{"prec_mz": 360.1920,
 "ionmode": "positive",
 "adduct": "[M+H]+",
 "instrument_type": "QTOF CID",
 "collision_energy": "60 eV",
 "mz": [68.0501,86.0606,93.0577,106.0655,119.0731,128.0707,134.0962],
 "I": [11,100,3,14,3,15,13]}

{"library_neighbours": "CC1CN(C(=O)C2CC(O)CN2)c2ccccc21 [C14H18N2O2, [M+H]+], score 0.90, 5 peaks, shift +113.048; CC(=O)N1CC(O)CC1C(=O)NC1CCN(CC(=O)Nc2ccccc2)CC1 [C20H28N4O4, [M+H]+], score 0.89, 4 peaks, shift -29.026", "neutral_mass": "359.1845", "candidate_formulas": "C19H25N3O4 (+0.6 ppm), C11H29N5O6S (+2.4 ppm), C17H22FN7O (-6.3 ppm), C13H30ClN3O6 (+6.7 ppm); 49 CHNOPSFCl formulas within 10 ppm", "formula": "C19H25N3O4", "precursor_ion": "C19H26N3O4+", "fragments": "134.0962 C9H12N+; 128.0707 C6H10NO2+; 106.0655 C7H8N+; 86.0606 C4H8NO+; 68.0501 C4H6N+", "rdbe": "9", "smiles": "CC(=O)N1CC(O)CC1C(=O)NC(C)C(=O)N1c2ccccc2CC1C"}
